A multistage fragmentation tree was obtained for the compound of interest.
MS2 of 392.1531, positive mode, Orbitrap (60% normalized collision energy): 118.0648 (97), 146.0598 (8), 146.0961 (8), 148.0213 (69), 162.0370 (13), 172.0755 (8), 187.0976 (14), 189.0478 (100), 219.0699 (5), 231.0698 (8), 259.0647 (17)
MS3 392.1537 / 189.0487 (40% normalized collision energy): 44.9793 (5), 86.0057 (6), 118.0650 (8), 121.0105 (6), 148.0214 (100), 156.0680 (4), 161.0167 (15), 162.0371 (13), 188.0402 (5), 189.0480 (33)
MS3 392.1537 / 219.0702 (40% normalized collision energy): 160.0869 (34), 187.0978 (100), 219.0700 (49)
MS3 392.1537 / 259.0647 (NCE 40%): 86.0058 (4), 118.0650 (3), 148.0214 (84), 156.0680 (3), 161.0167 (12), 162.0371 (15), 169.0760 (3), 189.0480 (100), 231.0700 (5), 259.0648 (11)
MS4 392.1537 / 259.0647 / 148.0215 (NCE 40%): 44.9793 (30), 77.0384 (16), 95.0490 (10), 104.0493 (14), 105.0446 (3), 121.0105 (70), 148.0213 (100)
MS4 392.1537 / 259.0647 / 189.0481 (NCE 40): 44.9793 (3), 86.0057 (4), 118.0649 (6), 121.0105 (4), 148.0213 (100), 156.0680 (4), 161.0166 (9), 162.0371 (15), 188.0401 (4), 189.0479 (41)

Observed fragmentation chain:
C21H22N5OS+, minus C11H11NO gives C10H11N4S+
C21H22N5OS+, minus C9H11N gives C12H11N4OS+, minus C4H5N3O gives C8H6NS+
Fragmented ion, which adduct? [M+H]+
Proposed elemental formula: C21H21N5OS
Candidate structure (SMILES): O=C(CSc1nnc2n1CCN2c1ccccc1)N1CCCc2ccccc21
